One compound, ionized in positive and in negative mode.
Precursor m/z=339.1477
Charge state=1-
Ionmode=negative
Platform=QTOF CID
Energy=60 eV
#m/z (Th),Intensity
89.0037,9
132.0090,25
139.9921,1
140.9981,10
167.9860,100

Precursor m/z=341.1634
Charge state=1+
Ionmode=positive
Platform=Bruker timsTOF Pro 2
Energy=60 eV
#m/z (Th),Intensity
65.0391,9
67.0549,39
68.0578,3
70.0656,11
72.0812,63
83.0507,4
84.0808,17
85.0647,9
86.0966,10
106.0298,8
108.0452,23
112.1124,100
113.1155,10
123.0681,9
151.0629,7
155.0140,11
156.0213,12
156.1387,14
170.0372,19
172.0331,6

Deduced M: 340.1550 from 339.1477 as [M-H]-; 340.1561 from 341.1634 as [M+H]+.
{"formula": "C17H25ClN2O3", "fragments": "from the [M+H]+ precursor, 170.0372 C8H9ClNO+; 112.1124 C7H14N+; 108.0452 C6H6NO+; 72.0812 C4H10N+; 67.0549 C5H7+", "smiles": "c1(OC)ccc(NC(=O)C(NC2CCOCC2)C(C)C)cc1Cl"}
